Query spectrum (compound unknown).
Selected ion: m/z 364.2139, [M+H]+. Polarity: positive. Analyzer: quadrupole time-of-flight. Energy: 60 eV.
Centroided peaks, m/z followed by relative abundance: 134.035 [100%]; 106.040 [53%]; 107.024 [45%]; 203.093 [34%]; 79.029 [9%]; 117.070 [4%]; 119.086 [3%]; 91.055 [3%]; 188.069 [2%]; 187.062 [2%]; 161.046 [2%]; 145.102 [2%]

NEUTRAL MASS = 363.2059
PRECURSOR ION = C21H26N5O+
FRAGMENTS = 203.093 C10H11N4O+; 119.086 C9H11+; 117.070 C9H9+; 79.029 C4H3N2+
DIAGNOSTIC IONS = 91.055 = benzyl/tropylium
FORMULA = C21H25N5O
RDBE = 12
GROUPS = urea, benzene ring, pyridine
SMILES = CC(C)c1nnc2ccc(NC(=O)N3CCCc4ccccc4CC3)cn12
